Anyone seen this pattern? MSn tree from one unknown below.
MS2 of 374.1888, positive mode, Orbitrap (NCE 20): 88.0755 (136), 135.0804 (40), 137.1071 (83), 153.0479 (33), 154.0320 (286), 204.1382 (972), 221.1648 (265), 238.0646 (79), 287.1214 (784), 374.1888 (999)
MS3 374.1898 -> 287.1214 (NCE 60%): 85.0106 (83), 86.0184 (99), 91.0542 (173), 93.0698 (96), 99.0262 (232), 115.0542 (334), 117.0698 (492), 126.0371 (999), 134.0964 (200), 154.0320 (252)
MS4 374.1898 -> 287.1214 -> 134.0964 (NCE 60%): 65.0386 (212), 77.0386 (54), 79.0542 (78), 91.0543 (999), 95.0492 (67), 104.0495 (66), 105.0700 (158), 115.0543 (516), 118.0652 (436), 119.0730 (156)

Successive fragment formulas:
C20H28N3O2S+ -(C4H9NO)-> C16H19N2OS+ -(C7H7NOS)-> C9H12N+
adduct	[M+H]+
formula	C20H27N3O2S
smiles	CCc1csc(CC(=O)NC(CN2CCOCC2)c2ccc(C)cc2)n1
